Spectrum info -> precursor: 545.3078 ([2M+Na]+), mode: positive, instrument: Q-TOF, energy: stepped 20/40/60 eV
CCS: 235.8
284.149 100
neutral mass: 261.1590
formula: C13H19N5O
